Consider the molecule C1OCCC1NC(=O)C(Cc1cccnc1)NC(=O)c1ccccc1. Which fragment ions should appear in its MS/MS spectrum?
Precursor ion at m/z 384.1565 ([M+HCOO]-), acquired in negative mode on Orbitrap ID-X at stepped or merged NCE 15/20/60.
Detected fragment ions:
+++ [above 30% of base peak] at m/z 217.098 [C12H13N2O2-] / 338.150 [C19H20N3O3-].
++ [5-30%] at m/z 41.998 [CNO-] / 104.050 [C7H6N-] / 120.045 [C7H6NO-] / 187.087 [C11H11N2O-].
+ [below 5%] at m/z 44.998 / 118.066 [C8H8N-] / 132.045 [C8H6NO-] / 146.061 [C9H8NO-].
